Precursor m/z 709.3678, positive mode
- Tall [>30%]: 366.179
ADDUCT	[2M+Na]+
FORMULA	C19H25N3O3
FRAGMENTS	366.179 C19H25N3NaO3+
INSTRUMENT	Bruker timsTOF Pro 2
COLLISION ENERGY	20/40/60 eV combined
CCS	261.4
